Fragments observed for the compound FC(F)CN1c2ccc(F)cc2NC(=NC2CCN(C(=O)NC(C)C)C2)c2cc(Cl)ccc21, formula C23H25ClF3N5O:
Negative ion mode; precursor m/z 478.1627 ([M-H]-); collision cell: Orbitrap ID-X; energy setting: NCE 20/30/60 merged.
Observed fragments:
245.0280|74
286.0545|4
327.0806|3
328.0885|11
393.1084|100
478.1618|11
